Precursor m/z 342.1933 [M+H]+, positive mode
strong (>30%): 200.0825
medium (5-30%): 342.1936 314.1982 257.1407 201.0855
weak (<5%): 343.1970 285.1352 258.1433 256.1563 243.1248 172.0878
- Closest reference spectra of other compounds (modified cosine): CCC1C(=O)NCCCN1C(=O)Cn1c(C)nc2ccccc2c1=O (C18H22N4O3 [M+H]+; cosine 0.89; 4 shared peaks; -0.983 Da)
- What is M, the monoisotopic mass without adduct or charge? 341.1852
- Which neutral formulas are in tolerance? C15H24FN5O3 (-0.9 ppm), C18H23N5O2 (+2.5 ppm), C12H25F2N5O4 (-4.2 ppm), C11H28N5O5P (+9.4 ppm); 32 CHNOPSFCl formulas within 10 ppm
- What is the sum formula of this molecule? C18H23N5O2
- Exercise: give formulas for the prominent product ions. 314.1982 C17H24N5O+, 257.1407 C14H17N4O+, 200.0825 C11H10N3O+, 172.0878 C10H10N3+
- Which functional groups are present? amide; lactam; aniline nitrogen; benzene ring; piperazine; pyrazole
- Candidate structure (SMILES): CN1CCN(C(=O)c2cccc(Nc3cnn(C)c3)c2)C(C)(C)C1=O
- Instrument: Bruker timsTOF Pro 2
- Which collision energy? 20 eV
- Collision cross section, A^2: 184.6
